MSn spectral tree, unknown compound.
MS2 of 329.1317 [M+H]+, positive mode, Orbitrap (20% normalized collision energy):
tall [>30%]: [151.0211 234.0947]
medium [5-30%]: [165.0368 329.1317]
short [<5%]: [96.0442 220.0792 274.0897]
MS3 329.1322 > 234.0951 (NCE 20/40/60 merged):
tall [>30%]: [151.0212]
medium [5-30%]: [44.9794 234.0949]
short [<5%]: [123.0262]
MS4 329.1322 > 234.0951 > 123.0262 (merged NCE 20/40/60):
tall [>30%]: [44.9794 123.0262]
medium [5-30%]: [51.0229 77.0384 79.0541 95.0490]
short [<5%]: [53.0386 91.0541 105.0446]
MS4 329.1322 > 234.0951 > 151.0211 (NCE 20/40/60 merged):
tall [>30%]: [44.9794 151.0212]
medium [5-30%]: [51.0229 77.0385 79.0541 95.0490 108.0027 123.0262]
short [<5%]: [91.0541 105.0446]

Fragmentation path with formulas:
C18H21N2O2S+ -(C5H5NO)-> C13H16NOS+ -(C6H9NO)-> C7H7S+
C18H21N2O2S+ -(C5H5NO)-> C13H16NOS+ -(C5H9N)-> C8H7OS+
{"formula": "C18H20N2O2S", "smiles": "c1ccc(C(=O)N2CCCC(Oc3ccncc3)C2)c(SC)c1"}
